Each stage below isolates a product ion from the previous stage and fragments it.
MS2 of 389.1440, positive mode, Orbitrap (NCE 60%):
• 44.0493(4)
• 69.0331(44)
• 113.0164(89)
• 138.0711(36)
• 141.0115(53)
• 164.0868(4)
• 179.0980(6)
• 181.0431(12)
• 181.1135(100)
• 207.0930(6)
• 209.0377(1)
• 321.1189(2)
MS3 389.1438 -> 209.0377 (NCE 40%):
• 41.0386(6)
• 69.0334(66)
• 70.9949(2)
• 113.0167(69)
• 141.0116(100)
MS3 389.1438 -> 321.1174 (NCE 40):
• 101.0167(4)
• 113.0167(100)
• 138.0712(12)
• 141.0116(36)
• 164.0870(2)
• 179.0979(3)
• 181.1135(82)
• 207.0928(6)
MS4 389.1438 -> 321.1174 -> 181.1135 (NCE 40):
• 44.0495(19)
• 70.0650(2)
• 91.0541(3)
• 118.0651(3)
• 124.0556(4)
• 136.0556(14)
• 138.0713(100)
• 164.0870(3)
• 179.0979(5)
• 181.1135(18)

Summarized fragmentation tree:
C19H22FN4O2S+ -(C10H13FN2)-> C9H9N2O2S+
C19H22FN4O2S+ -(C4H4O)-> C15H18FN4OS+ -(C5H4N2OS)-> C10H14FN2+
Question: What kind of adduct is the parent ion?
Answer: [M+H]+
Question: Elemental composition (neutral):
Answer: C19H21FN4O2S
Question: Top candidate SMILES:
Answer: O=C(Nc1nc(CC(=O)N2CCN(c3ccc(F)cc3)CC2)cs1)C1CC1
